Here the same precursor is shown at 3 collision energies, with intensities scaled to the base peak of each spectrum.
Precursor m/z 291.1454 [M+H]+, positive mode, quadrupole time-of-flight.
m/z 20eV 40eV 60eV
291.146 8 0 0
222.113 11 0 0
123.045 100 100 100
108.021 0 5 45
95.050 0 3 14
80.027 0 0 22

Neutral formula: C14H18N4O3
Identify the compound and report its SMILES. CCc1occc1C(=O)N1CCOC(Cn2ccnn2)C1
